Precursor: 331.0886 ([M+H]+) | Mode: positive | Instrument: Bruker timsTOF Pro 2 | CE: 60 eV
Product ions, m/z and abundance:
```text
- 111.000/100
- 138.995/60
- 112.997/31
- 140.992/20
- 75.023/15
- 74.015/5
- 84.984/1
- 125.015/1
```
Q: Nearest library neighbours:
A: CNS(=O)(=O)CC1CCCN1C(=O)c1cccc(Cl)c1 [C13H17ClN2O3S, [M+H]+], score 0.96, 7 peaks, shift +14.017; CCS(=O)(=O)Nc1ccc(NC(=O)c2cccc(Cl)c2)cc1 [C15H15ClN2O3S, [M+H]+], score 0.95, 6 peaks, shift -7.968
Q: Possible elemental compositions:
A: C13H16F5O2P (+1.6 ppm), C14H19ClN2O3S (+2.5 ppm), C16H20Cl2O3 (+7.2 ppm); 86 CHNOPSFCl formulas within 10 ppm
Q: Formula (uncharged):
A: C14H19ClN2O3S
Q: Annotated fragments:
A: 138.995 C7H4ClO+, 111.000 C6H4Cl+, 75.023 C6H3+, 74.015 C6H2+
Q: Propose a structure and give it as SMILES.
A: CS(=O)(=O)NCC1CCCCN1C(=O)c1ccccc1Cl
